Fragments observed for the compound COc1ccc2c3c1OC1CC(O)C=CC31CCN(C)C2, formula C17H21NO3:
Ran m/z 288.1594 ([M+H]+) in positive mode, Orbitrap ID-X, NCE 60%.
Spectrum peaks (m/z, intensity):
peak_mz	44.049	55.018	58.065	169.065	170.072	181.065	182.072	183.044	185.096	197.060	198.067	213.091
Relative intensity	0.07	0.17	0.09	0.10	0.11	0.14	0.23	0.27	0.08	0.09	1.00	0.22
ann	C2H6N+	C3H3O+	C3H8N+	C12H9O+	C12H10O+	C13H9O+	C13H10O+	C12H7O2+	C13H13O+	C13H9O2+	C13H10O2+	C14H13O2+
